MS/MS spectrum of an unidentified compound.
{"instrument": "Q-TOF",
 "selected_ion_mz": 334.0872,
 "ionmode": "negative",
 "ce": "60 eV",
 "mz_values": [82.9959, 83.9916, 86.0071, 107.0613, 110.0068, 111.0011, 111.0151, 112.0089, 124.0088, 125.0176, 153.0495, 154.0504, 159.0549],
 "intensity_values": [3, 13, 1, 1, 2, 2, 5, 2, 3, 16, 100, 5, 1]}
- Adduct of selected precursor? [M-H]-
- Formula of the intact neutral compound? C15H17N3O4S
- Write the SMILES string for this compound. Cc1noc(C)c1CC(=O)N1CCCC1c1nc(C(=O)O)cs1
